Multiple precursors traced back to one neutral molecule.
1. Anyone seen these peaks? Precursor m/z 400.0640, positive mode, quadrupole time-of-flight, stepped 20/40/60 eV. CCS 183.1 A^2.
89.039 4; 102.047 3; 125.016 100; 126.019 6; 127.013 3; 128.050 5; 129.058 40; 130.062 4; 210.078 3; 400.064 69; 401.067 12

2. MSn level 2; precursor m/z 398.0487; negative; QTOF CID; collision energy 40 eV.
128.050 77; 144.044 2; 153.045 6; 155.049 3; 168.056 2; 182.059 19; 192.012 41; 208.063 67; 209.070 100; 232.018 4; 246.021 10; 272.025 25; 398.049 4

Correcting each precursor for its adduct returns 399.0567 from 400.0640 as [M+H]+; 399.0560 from 398.0487 as [M-H]-.
Formula: C18H14ClN5O2S
Fragments: from the [M+H]+ precursor, 129.058 C9H7N+; 128.050 C9H6N+; 125.016 C7H6Cl+; 89.039 C7H5+
Smiles: c1nc2ccccc2cc1S(=O)(=O)Nc1ncn(Cc2ccc(Cl)cc2)n1
